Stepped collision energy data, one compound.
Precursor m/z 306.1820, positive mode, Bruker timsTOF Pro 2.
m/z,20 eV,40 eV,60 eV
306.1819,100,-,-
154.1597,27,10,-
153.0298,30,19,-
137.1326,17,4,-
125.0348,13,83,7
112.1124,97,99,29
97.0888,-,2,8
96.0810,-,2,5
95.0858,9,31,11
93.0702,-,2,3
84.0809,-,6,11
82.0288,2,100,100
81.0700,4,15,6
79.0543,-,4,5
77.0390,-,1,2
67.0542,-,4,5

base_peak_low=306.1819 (C16H24N3O3+); base_peak_high=82.0288 (C4H4NO+)
Adduct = [M+H]+
Fragments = 154.1597 C10H20N+; 153.0298 C6H5N2O3+; 137.1326 C10H17+; 125.0348 C5H5N2O2+; 112.1124 C7H14N+; 95.0858 C7H11+; 84.0809 C5H10N+; 82.0288 C4H4NO+
Formula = C16H23N3O3
Smiles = C=CCC1N(C(=O)Cn2ccc(=O)[nH]c2=O)CCCC1(C)C
Name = 1-{2-[3,3-dimethyl-2-(prop-2-en-1-yl)piperidin-1-yl]-2-oxoethyl}-1,2,3,4-tetrahydropyrimidine-2,4-dione
